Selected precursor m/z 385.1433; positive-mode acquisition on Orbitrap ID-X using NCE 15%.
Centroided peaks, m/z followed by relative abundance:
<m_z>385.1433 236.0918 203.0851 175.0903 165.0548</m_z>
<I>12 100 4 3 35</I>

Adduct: [M+H]+
Formula: C17H24N2O6S
Name: N-((3,4-dimethoxyphenyl)carbonyl)-beta-alanylmethionine
Smiles: COc1ccc(C(=O)NCCC(=O)NC(CCSC)C(=O)O)cc1OC
